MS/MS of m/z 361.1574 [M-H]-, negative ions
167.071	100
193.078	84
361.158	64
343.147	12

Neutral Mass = 362.1642
Formula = C19H23FN2O4
Fragments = 343.147 C19H20FN2O3-; 193.078 C10H10FN2O-; 167.071 C9H11O3-
Smiles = O=C(CC1(C(=O)O)CCCCC1)Nc1cc(N2CCCC2=O)ccc1F
Instrument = Bruker timsTOF Pro 2
Collision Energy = 20 eV
Ccs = 191.5
